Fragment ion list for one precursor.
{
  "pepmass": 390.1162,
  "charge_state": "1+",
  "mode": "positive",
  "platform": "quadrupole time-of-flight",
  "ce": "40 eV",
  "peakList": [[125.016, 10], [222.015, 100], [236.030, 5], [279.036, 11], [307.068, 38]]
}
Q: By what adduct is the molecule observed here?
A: [M+H]+
Q: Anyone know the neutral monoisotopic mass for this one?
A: 389.1077
Q: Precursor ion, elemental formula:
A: C18H21ClN5OS+
Q: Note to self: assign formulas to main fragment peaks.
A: 307.068 C15H16ClN2OS+; 279.036 C13H12ClN2OS+; 236.030 C12H11ClNS+; 222.015 C11H9ClNS+; 125.016 C5H5N2S+
Q: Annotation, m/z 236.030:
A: C12H11ClNS+
Q: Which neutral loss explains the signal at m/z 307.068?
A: C3H5N3
Q: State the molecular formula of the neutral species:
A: C18H20ClN5OS
Q: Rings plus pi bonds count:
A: 11
Q: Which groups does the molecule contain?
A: tertiary amine; benzene ring; morpholine; thiazole; aryl chloride
Q: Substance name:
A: 4-({2-[(4-chlorophenyl)methyl]-1,3-thiazol-4-yl}methyl)-3-(1-methyl-1H-1,2,4-triazol-5-yl)morpholine
Q: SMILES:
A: Cn1ncnc1C1COCCN1Cc1csc(Cc2ccc(Cl)cc2)n1
